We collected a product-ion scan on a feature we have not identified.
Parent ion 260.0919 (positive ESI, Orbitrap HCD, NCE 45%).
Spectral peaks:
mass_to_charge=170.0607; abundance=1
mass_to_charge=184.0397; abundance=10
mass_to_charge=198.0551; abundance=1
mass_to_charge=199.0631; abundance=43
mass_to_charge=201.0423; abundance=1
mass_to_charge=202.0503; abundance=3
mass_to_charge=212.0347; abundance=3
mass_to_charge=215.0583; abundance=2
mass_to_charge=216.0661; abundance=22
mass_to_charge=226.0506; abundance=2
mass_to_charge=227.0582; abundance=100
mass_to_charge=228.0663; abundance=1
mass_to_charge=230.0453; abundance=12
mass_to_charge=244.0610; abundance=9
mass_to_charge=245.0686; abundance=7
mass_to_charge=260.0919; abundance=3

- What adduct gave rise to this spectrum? [M+H]+
- Formula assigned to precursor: C14H14NO4+
- Which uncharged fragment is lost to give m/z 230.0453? C2H6
- Candidate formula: C14H13NO4
- double_bond_equivalents: 9
- Which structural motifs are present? methoxy, benzene ring, pyridine, furan
- Annotated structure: COc1ccc2c(OC)c3ccoc3nc2c1OC
- Compound: Skimmianine
- Found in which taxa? Ruta graveolens, Haplophyllum acutifolium and others
